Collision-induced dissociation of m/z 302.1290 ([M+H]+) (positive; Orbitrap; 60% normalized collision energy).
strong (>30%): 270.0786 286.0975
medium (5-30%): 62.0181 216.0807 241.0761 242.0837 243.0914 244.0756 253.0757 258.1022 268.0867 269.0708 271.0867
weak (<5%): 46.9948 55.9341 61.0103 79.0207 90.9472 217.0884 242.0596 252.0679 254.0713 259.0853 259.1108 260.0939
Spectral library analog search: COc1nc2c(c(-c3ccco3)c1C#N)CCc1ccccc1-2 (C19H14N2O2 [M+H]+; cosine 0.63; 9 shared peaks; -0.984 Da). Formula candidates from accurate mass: C19H15N3O (+0.7 ppm), C8H20FN5O4S (-0.9 ppm), C11H25ClNO4P (+2.5 ppm), C16H16FN3O2 (-3.1 ppm); 18 CHNOPSFCl formulas within 5 ppm. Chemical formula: C19H15N3O. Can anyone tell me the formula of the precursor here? C19H16N3O+. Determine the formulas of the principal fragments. 286.0975 C18H12N3O+; 270.0786 C18H10N2O+; 269.0708 C18H9N2O+; 242.0837 C17H10N2+; 241.0761 C17H9N2+. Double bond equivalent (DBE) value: 14. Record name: 2-amino-6-methoxy-4,5-diphenylnicotinonitrile. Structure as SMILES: COc1nc(N)c(C#N)c(-c2ccccc2)c1-c1ccccc1.
